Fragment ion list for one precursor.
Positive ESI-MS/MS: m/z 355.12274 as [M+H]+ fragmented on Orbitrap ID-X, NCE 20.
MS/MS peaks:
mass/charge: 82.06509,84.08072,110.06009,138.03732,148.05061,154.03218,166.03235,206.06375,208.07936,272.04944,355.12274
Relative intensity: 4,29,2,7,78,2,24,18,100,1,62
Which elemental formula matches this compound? C18H18N4O2S
Annotation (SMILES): n1(C2CCN(C(=O)Cc3cccs3)CC2)cnc2ncccc2c1=O
